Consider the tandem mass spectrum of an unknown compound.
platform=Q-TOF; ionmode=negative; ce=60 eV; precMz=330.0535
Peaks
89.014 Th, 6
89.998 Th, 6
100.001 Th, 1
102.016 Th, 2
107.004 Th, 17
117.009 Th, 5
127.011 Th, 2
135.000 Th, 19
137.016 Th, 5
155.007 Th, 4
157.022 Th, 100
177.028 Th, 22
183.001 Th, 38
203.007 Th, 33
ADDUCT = [M-H]-
FORMULA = C13H12F3N3O2S
SMILES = O=C(NCCc1ccsc1)Nc1cc(C(F)(F)F)c[nH]c1=O
